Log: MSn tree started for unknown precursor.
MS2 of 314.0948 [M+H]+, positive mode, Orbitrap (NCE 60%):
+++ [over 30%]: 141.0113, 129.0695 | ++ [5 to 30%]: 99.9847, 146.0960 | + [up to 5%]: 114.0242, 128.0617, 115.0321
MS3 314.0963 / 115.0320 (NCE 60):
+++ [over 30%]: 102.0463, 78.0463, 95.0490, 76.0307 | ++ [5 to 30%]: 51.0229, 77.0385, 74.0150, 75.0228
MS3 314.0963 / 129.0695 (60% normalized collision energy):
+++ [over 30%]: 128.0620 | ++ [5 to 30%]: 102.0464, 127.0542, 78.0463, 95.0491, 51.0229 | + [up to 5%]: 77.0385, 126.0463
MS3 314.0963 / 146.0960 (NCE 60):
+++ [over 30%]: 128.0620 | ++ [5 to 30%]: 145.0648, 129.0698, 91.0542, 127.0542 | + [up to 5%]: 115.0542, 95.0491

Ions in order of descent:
C16H16N3O2S+, minus C12H9NO2 gives C4H7N2S+
C16H16N3O2S+, minus C6H7N3O2S gives C10H9+
C16H16N3O2S+, minus C6H4N2O2S gives C10H12N+
- Formula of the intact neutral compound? C16H15N3O2S
- Inferred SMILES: Cc1cc(N2C(=O)C3CCC(c4ccccc4)N3C2=O)sn1
